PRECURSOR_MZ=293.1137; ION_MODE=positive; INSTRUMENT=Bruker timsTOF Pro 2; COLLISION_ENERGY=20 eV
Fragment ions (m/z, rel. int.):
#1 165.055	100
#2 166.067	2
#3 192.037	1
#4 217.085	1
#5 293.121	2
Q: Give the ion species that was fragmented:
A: [M+H]+
Q: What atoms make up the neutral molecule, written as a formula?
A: C14H16N2O5
Q: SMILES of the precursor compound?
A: COc1cccc(OC)c1C(=O)NC1CCC(=O)NC1=O
